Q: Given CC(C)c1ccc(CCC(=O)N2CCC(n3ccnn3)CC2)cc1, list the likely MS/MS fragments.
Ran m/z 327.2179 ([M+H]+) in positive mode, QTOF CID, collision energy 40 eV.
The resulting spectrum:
70.0407,0.021 = C2H4N3+
82.0651,0.028 = C5H8N+
84.0811,1.000 = C5H10N+
91.0547,0.038 = C7H7+
105.0703,0.130 = C8H9+
133.0653,0.593 = C9H9O+
133.1019,0.239 = C10H13+
147.1171,0.062 = C11H15+
153.1143,0.047 = C7H13N4+
216.1387,0.049 = C14H18NO+
258.1855,0.024 = C17H24NO+
